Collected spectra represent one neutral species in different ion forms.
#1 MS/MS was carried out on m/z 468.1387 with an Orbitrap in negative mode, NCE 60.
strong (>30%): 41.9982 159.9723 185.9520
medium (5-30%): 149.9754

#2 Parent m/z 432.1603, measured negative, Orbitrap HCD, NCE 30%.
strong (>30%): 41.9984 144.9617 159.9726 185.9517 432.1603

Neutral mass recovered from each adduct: 433.1693 from 468.1387 as [M+Cl]-; 433.1676 from 432.1603 as [M-H]-.
formula: C23H29Cl2N3O
fragments: from the [M-H]- precursor, 185.9517 C7H2Cl2NO-; 159.9726 C6H4Cl2N-; 144.9617 C6H3Cl2-; 41.9984 CNO-
smiles: CCCCN1CCC(N(Cc2ccccc2)C(=O)Nc2ccc(Cl)c(Cl)c2)CC1
name: NAcM-OPT
